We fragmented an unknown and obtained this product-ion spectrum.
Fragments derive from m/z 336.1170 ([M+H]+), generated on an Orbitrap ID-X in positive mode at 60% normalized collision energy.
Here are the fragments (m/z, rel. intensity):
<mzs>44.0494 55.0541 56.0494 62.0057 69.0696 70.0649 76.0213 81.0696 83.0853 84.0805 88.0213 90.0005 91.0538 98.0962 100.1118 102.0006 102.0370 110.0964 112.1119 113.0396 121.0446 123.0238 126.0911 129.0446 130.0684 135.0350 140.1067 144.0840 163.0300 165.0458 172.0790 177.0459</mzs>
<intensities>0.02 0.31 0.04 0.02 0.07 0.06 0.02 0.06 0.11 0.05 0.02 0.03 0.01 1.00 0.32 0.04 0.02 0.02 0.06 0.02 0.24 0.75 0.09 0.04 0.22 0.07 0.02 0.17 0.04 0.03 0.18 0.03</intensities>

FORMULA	C16H18FN3O2S
SMILES	C1CCCC(C)N1C(=O)CSc1nnc(-c2ccc(F)cc2)o1
